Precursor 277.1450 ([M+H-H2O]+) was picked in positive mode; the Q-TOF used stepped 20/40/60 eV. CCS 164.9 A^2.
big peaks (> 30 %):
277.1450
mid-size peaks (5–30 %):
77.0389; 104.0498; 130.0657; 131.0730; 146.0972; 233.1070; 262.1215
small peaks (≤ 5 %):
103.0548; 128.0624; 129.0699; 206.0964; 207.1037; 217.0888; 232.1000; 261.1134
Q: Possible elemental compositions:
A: C9H20ClFN8 (-0.2 ppm), C17H18N4O (+0.8 ppm), C17H26S2 (+2.4 ppm), C16H22O5 (+5.3 ppm), C11H23ClN4O3 (+8.2 ppm); 21 CHNOPSFCl formulas within 10 ppm
Q: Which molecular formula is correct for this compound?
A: C17H18N4O
Q: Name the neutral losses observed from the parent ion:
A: CH3 (a methyl radical) to 262.1215
Q: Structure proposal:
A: CC(Nc1cccc(CO)c1)c1cn(-c2ccccc2)nn1
